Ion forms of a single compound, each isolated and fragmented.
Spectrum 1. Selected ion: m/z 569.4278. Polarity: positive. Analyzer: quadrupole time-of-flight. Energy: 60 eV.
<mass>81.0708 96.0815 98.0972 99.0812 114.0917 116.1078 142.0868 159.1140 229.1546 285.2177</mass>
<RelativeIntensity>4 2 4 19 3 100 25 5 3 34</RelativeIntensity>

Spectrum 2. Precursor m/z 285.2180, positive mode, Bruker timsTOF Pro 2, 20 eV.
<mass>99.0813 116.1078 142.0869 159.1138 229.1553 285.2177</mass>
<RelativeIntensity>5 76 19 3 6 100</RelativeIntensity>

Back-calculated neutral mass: 284.2103 from 569.4278 as [2M+H]+; 284.2107 from 285.2180 as [M+H]+.
Q: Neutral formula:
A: C15H28N2O3
Q: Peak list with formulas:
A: from the [M+H]+ precursor, 229.1553 C11H21N2O3+; 142.0869 C7H12NO2+; 116.1078 C6H14NO+; 99.0813 C6H11O+
Q: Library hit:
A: 3-(2-hydroxyethyl)-N-[(1r,3r)-3-(tert-butoxy)cyclobutyl]pyrrolidine-1-carboxamide
Q: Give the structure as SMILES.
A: CC(C)(C)OC1CC(NC(=O)N2CCC(CCO)C2)C1
